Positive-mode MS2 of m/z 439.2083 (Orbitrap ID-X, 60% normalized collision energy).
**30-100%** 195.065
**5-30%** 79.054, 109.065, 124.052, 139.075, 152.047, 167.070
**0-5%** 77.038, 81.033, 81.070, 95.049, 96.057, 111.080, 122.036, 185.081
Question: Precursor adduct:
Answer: [M+H]+
Question: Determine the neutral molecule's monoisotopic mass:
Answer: 438.2016
Question: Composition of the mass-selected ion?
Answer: C22H27N6O4+
Question: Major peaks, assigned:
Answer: 195.065 C10H11O4+, 167.070 C9H11O3+, 139.075 C8H11O2+, 124.052 C7H8O2+, 79.054 C6H7+
Question: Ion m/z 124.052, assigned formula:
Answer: C7H8O2+
Question: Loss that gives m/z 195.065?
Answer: C12H16N6
Question: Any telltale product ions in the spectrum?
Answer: 77.038 = phenyl
Question: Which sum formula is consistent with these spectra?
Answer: C22H26N6O4
Question: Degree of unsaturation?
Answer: 13
Question: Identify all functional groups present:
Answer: amide, methoxy, benzene ring, pyrrolidine, imidazole, pyrimidine
Question: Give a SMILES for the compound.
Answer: c1(OC)c(OC)cc(C(=O)N2CC3CN(c4ncnc5c4ncn5C)CC3C2)cc1OC
